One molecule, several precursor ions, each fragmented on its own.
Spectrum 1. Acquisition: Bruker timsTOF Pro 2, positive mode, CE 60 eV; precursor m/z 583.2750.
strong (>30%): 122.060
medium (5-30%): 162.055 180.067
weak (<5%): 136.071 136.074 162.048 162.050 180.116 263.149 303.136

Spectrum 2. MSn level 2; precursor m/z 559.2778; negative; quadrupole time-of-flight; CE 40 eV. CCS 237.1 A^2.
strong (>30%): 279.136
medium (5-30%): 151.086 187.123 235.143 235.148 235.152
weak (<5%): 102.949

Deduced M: 280.1429 from 583.2750 as [2M+Na]+, 280.1425 from 559.2778 as [2M-H]-.
Formula: C14H20N2O4
Fragments: from the [2M+Na]+ precursor, 180.067 C9H10NO3+; 162.055 C9H8NO2+; 136.074 C6H11NNaO+; 122.060 C7H8NO+
Smiles: OC(=O)CN(C(=O)c1ccc(C)n1C)C1CCOCC1
